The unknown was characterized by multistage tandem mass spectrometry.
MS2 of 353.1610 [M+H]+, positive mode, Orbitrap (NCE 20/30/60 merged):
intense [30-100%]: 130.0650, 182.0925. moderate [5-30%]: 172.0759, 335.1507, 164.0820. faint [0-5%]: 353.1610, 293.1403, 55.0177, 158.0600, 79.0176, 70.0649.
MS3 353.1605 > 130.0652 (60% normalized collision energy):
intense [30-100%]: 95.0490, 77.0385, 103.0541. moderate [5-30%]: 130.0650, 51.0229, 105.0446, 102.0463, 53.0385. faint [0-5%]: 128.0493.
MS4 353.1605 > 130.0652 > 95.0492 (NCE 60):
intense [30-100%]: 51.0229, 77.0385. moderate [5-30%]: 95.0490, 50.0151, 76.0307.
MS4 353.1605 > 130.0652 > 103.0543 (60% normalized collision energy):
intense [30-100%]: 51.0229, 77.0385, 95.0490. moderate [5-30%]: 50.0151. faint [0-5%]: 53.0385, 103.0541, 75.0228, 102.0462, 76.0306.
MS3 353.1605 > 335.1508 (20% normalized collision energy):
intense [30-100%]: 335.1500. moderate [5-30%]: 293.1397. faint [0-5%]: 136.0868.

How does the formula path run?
C19H21N4O3+ -(C10H13N3O3)-> C9H8N+ -(CHN)-> C8H7+
C19H21N4O3+ -(H2O)-> C19H19N4O2+
FORMULA: C19H20N4O3
SMILES: CC1Cn2nc(C(=O)O)cc2CN1C(=O)CCc1c[nH]c2ccccc12
